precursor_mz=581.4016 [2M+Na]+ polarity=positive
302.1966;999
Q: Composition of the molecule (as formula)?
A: C14H25N5O
Q: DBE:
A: 5
Q: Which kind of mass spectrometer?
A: Bruker timsTOF Pro 2
Q: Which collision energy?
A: 20/40/60 eV combined
Q: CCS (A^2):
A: 253.1
